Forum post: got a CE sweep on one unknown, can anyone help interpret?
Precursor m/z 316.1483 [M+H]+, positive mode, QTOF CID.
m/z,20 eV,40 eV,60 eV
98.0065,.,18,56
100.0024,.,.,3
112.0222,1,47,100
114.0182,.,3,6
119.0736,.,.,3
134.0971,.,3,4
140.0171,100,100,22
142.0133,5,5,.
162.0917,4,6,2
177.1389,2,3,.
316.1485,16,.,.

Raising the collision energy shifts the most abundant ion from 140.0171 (C6H6NOS+) to 112.0222 (C5H6NS+).
FORMULA: C17H21N3OS
SMILES: Cc1cccc(N2CCN(C(=O)CCc3nccs3)CC2)c1
